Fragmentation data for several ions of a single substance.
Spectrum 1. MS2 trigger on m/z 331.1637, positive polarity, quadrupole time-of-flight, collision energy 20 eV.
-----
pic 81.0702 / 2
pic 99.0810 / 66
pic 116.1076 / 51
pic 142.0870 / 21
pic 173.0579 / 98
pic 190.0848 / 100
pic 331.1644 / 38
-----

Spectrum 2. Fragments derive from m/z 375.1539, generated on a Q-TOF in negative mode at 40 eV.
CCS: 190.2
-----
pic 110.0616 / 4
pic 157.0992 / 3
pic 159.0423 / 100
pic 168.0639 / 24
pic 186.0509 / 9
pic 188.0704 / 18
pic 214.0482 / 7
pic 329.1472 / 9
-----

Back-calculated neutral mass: 330.1564 from 331.1637 as [M+H]+; 330.1557 from 375.1539 as [M+HCOO]-.
Write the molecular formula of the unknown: C16H21F3N2O2. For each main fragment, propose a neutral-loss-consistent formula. from the [M+HCOO]- precursor, 329.1472 C16H20F3N2O2-; 214.0482 C10H7F3NO-; 188.0704 C9H9F3N-; 159.0423 C8H6F3-; 110.0616 C6H8NO-. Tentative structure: Cc1cc(C(F)(F)F)ccc1CNC(=O)NCC1CCOCC1.
